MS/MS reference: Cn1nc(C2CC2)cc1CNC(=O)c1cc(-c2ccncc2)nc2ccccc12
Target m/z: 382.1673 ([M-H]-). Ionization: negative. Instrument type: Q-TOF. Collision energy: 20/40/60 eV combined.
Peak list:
TALL [over 30%]: 205.077 [C14H9N2-] / 382.168 [C23H20N5O-]
MEDIUM [5 to 30%]: 204.070 [C14H8N2-]
Ion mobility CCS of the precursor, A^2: 211.0
